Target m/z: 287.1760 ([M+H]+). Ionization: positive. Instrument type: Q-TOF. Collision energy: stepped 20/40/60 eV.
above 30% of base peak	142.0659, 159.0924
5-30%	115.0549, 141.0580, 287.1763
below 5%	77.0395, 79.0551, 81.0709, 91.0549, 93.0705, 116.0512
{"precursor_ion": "C17H23N2O2+", "fragments": "159.0924 C10H11N2+; 142.0659 C10H8N+; 141.0580 C10H7N+; 81.0709 C6H9+; 77.0395 C6H5+", "diagnostic_ions": "91.0549 = benzyl/tropylium; 77.0395 = phenyl", "formula": "C17H22N2O2", "rdbe": "8", "smiles": "OCCC1(NCc2cccc3cccnc23)CCOCC1", "name": "2-(4-{[(quinolin-8-yl)methyl]amino}oxan-4-yl)ethan-1-ol"}
